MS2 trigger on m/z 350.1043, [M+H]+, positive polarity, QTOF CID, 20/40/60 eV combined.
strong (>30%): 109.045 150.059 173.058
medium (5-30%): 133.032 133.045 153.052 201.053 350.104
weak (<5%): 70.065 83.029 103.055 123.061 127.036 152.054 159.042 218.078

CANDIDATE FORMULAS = C19H16N3O2P (-2.8 ppm), C10H24NO8PS (+2.9 ppm), C15H18F3NO3S (+3.1 ppm), C18H21ClNO2P (-8.1 ppm); 87 CHNOPSFCl formulas within 10 ppm
FORMULA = C15H18F3NO3S
SMILES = CC1(NC(=O)CC(c2ccccc2)C(F)(F)F)CCS(=O)(=O)C1
